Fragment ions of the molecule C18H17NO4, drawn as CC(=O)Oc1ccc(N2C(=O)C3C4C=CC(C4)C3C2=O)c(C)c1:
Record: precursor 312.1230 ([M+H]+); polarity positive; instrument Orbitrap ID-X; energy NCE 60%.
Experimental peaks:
204.0657=100
186.0549=50
176.0706=38
162.0548=25
158.0599=45
148.0753=6
134.0600=3
131.0489=5
130.0648=5
110.0232=3
107.0488=27
91.0538=3
79.0538=4
67.0541=2
43.0178=3
